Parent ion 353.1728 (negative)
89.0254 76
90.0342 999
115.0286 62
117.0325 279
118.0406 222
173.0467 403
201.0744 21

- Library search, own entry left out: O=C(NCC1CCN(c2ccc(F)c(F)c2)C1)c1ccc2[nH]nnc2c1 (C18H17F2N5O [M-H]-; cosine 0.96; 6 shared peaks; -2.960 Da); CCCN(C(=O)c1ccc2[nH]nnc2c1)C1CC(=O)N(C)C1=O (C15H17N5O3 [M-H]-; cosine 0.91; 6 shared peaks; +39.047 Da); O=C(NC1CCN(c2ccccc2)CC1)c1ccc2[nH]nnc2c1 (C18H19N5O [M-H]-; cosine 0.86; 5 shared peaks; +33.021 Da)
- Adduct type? [M-H]-
- So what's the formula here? C18H22N6O2
- Which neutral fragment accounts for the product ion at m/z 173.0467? C10H16N2O
- Elucidated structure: Cc1nn(C)c(C)c1C1OCCC1CNC(=O)c1ccc2[nH]nnc2c1
- Instrument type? Bruker timsTOF Pro 2
- CE: 60 eV
- CCS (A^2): 268.2
